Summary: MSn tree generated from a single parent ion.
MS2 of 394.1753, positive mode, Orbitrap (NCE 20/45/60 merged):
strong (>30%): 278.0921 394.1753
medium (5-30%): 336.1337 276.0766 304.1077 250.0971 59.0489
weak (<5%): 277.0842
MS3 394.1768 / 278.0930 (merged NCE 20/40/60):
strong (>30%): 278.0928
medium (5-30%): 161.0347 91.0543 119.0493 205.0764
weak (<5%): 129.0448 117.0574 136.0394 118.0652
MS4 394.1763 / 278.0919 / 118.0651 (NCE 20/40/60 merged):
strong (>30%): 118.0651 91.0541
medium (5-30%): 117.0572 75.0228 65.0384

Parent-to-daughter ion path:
C22H24N3O4+, minus C6H12O2 gives C16H12N3O2+, minus C8H4N2O2 gives C8H8N+
Adduct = [M+H]+
Formula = C22H23N3O4
Name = Erlotinib
Smiles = C#Cc1cccc(Nc2ncnc3cc(OCCOC)c(OCCOC)cc23)c1
